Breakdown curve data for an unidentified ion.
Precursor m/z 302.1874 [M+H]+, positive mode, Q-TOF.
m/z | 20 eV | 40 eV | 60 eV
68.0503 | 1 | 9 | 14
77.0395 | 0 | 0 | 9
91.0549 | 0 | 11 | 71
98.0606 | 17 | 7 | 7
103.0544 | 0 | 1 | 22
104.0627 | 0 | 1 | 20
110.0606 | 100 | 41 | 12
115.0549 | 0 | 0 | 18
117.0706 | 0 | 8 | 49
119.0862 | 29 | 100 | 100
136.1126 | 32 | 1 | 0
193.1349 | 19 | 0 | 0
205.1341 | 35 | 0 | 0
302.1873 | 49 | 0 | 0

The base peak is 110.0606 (C6H8NO+) when the collision energy is low and 119.0862 (C9H11+) when it is high.
1. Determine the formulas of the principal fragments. 205.1341 C12H17N2O+, 193.1349 C11H17N2O+, 136.1126 C9H14N+, 119.0862 C9H11+, 117.0706 C9H9+, 115.0549 C9H7+, 110.0606 C6H8NO+, 104.0627 C8H8+
2. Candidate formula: C17H23N3O2
3. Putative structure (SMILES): Cc1cccc(CCNC(=O)N(C)Cc2c(C)noc2C)c1
